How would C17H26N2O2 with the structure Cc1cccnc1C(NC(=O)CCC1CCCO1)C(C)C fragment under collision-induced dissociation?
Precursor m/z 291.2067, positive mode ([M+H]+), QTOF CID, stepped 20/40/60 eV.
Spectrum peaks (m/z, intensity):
Weak: 77.039 [C6H5+], 81.034 [C5H5O+], 92.050 [C6H6N+], 120.081 [C8H10N+]
Medium: 79.054 [C6H7+], 81.070 [C6H9+], 85.028 [C4H5O2+], 106.065 [C7H8N+], 107.073 [C7H9N+], 118.065 [C8H8N+], 127.076 [C7H11O2+], 132.081 [C9H10N+], 133.088 [C9H11N+], 165.139 [C10H17N2+], 273.196 [C17H25N2O+]
Strong: 148.113 [C10H14N+], 291.207 [C17H27N2O2+]
